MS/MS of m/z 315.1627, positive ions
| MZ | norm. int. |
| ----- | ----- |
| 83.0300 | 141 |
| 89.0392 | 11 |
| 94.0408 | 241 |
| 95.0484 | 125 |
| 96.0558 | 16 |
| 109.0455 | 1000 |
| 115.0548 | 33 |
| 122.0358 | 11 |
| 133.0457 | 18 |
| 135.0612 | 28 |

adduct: [M+H]+
candidate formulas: C14H28F2OS2 (+1.5 ppm), C17H19FN4O (+3.6 ppm), C12H25F2N2O3P (-5.3 ppm), C12H19F5N4 (+7.8 ppm), C13H28Cl2N2O2 (+8.4 ppm); 34 CHNOPSFCl formulas within 10 ppm
formula: C17H19FN4O
fragments: 115.0548 C9H7+; 109.0455 C7H6F+
rdbe: 10
groups: amide, benzene ring, aryl fluoride
name: 3-amino-N-{[1-(4-fluorophenyl)cyclopentyl]methyl}pyrazine-2-carboxamide
smiles: Nc1nccnc1C(=O)NCC1(c2ccc(F)cc2)CCCC1
instrument: Bruker timsTOF Pro 2
collision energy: 60 eV
